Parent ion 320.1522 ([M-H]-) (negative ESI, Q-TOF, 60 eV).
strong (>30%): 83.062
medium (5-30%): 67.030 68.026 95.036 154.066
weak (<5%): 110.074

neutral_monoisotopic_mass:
321.1590
Formula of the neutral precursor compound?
C18H19N5O
Formula, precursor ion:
C18H18N5O-
Which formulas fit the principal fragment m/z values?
154.066 C11H8N-; 95.036 C3H3N4-; 68.026 C2H2N3-; 67.030 C3H3N2-
List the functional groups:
amide, benzene ring, pyridine
Tentative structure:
CC(C)n1ncnc1CNC(=O)c1cncc(-c2ccccc2)c1
